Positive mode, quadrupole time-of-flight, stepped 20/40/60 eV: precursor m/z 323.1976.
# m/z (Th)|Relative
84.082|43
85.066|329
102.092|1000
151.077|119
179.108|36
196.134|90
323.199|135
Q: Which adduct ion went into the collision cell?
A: [M+H]+
Q: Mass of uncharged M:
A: 322.1893
Q: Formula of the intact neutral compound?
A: C17H26N2O4
Q: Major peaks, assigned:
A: 151.077 C9H11O2+; 102.092 C5H12NO+; 85.066 C5H9O+
Q: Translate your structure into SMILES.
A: COc1ccc(CCCNC(=O)NCC2CCCO2)cc1OC
